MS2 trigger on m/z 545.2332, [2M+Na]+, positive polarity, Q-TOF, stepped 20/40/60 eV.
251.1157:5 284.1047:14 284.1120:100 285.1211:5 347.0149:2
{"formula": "C12H15N5O2"}
